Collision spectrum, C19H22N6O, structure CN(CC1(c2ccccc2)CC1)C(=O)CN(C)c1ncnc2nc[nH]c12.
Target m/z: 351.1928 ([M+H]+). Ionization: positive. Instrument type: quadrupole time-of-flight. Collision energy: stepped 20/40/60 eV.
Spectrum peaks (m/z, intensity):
peak_list <- data.frame(mz_values = c(103.055, 119.036, 121.052, 135.067, 148.062, 162.078, 190.073, 351.194),
  intensity_values = c(41, 42, 55, 117, 111, 999, 657, 592))
CCS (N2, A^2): 184.2
